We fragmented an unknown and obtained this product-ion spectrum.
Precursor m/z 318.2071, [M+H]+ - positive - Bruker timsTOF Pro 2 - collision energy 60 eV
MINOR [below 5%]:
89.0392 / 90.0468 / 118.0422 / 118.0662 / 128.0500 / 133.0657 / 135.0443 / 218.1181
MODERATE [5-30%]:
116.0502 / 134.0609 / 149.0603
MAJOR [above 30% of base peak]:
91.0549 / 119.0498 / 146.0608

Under [M+H]+, neutral M equals 318.2071 - 1.0073 = 317.1998 Da.
Searched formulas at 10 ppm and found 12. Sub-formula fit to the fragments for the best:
C19H27NO3 +2.3 ppm, 100%
C17H24FN5 -5.5 ppm, 44%
C13H28N5O2P +5.6 ppm, 41%
C12H24FN7O2 +7.2 ppm, 40%
C14H25F2N5O -9.1 ppm, 39%
Note: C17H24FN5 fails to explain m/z 146.0608, but C19H27NO3 accounts for it as C9H8NO+.
Formula C19H27NO3 matches the most product ion signal (+2.3 ppm, 7 rings plus double bonds).
Assign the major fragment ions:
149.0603 C9H9O2+, loss of C10H19NO
146.0608 C9H8NO+, loss of C10H20O2
134.0609 C8H8NO+, loss of C11H20O2
119.0498 C8H7O+, loss of C11H21NO2
118.0662 C8H8N+, loss of C11H20O3
116.0502 C8H6N+, loss of C11H22O3
91.0549 C7H7+, loss of C12H21NO3; benzyl/tropylium
These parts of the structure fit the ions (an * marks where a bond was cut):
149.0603 *C(=O)c1ccccc1COC
119.0498 *c1ccccc1COC
91.0549 *Cc1ccccc1*
The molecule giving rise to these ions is c1cccc(COC)c1C(=O)N1CCC(OC2CCCC2)CC1 (C19H27NO3).
